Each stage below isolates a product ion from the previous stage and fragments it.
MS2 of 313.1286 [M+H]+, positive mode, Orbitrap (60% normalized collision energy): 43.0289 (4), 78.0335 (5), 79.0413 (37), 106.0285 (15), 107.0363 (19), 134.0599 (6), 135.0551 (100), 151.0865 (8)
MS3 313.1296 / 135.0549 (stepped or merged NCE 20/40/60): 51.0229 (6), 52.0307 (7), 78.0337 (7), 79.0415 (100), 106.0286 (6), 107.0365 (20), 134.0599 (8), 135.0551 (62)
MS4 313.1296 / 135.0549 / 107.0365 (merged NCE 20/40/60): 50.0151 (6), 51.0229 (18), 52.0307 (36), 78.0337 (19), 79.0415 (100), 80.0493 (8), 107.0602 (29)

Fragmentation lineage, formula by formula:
C16H17N4O3+, minus C9H10N2O2 gives C7H7N2O+, minus CH2N gives C6H5NO+
Q: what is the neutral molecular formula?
C16H16N4O3
What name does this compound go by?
N-{2-[2-(4-methoxybenzylidene)hydrazino]-2-oxoethyl}isonicotinamide
Suggested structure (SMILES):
COc1ccc(C=NNC(=O)CNC(=O)c2ccncc2)cc1
